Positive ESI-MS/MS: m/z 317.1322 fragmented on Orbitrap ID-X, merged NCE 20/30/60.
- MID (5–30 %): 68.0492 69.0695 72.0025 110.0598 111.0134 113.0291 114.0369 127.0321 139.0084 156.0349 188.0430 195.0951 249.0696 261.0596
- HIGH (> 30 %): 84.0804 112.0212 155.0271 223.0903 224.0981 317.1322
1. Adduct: [M+H]+
2. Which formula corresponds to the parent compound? C17H20N2O2S
3. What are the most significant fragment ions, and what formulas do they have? 224.0981 C11H16N2OS+; 223.0903 C11H15N2OS+; 155.0271 C6H7N2OS+; 112.0212 C5H6NS+; 84.0804 C5H10N+
4. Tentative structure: c1(C)nc(COc2ccccc2)sc1C(=O)NC1CCCC1
